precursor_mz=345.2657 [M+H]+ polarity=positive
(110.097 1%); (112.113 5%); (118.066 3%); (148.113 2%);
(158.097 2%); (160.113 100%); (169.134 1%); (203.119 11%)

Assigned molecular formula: C20H32N4O
Parent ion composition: C20H33N4O+
Which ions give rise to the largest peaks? 203.119 C12H15N2O+, 160.113 C11H14N+, 112.113 C7H14N+
RDBE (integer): 7
Predicted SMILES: CCN1CCC(N(C)C(=O)NCc2ccccc2N2CCCC2)CC1
What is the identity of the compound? 3-(1-ethylpiperidin-4-yl)-3-methyl-1-{[2-(pyrrolidin-1-yl)phenyl]methyl}urea
Instrument: Bruker timsTOF Pro 2
CE: 40 eV
CCS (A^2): 188.3
